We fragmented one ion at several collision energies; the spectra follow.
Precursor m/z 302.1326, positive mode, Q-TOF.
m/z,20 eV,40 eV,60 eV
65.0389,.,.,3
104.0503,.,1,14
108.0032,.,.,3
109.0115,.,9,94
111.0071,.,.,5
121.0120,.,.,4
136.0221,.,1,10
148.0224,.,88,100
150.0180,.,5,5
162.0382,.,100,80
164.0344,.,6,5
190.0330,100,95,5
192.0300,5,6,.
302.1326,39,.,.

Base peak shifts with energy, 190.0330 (C10H8NOS+) first, then 148.0224 (C8H6NS+) at the top of the ramp.
adduct	[M+H]+
fragments	190.0330 C10H8NOS+, 162.0382 C9H8NS+, 148.0224 C8H6NS+
formula	C16H19N3OS
smiles	CC(C)N(CCC#N)C(=O)CCc1nc2ccccc2s1
